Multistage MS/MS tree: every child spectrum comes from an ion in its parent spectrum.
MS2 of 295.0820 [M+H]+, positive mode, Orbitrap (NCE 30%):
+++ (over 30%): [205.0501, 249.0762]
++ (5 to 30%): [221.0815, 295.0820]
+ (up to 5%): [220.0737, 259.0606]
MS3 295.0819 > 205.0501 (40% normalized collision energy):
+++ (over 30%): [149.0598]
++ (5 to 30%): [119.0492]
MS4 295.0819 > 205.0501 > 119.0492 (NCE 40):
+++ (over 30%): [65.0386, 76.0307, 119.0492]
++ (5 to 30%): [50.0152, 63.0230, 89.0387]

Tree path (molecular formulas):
C14H15O7+ -(C3H6O3)-> C11H9O4+
{"formula": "C14H14O7", "smiles": "O=c1oc(CC(O)C(=O)O)cc2cc(OC)cc(OC)c12", "name": "3-(6,8-Dimethoxy-1-oxoisochromen-3-yl)-2-hydroxypropanoic acid"}
